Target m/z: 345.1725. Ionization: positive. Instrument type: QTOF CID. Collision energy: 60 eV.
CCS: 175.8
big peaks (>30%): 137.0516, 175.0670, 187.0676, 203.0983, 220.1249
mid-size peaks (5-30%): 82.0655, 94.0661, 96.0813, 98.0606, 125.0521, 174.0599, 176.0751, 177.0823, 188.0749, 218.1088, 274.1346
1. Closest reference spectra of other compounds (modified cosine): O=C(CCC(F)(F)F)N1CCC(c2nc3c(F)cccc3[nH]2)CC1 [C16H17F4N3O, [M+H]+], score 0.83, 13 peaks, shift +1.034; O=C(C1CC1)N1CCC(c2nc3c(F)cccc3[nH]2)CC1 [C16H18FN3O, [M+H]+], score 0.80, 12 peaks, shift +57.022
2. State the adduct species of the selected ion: [M+H]+
3. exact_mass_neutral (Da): 344.1649
4. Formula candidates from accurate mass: C12H29ClN4O3S (+1.0 ppm), C18H21FN4O2 (+1.1 ppm), C13H30ClN2O4P (+6.0 ppm), C16H20F4N4 (+8.2 ppm); 52 CHNOPSFCl formulas within 10 ppm
5. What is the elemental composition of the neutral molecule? C18H21FN4O2
6. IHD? 10
7. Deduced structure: CN1CC(C(=O)N2CCC(c3nc4c(F)cccc4[nH]3)CC2)CC1=O
